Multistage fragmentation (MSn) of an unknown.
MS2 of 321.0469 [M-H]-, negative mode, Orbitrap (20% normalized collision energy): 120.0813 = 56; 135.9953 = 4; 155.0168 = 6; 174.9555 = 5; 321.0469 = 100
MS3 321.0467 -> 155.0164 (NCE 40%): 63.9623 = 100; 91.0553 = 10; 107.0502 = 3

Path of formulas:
C15H14ClN2O2S- -(C8H7ClN2)-> C7H7O2S-
Question: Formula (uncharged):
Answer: C15H15ClN2O2S
Question: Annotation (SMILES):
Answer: CN=C(NS(=O)(=O)c1ccc(C)cc1)c1ccc(Cl)cc1
